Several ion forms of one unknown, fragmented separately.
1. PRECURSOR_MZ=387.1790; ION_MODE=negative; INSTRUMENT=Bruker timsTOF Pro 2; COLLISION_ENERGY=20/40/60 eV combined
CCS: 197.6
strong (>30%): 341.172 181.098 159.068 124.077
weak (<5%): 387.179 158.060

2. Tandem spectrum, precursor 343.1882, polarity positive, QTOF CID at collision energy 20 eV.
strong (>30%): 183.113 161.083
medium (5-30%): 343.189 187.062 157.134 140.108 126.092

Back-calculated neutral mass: 342.1808 from 387.1790 as [M+HCOO]-, 342.1809 from 343.1882 as [M+H]+.
Deduce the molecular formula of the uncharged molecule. C17H22N6O2
Exercise: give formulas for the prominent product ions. from the [M+H]+ precursor, 187.062 C9H7N4O+, 183.113 C9H15N2O2+, 161.083 C8H9N4+, 140.108 C8H14NO+, 126.092 C7H12NO+
Structure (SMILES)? c1cc(NC(=O)NC2CCC(C(=O)NC)CC2)cnc1-n1cccn1
